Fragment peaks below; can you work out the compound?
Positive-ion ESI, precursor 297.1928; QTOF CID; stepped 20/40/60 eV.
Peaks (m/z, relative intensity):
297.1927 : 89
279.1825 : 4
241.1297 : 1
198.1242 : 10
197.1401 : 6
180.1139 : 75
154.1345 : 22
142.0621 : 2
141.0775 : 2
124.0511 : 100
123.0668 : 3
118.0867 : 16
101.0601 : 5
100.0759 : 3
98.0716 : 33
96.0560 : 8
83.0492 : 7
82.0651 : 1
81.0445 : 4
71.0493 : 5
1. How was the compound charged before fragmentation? [M+H]+
2. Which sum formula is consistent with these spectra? C14H24N4O3
3. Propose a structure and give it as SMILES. CCC(C)n1nc(NC(=O)NC2(CO)CCOC2)cc1C
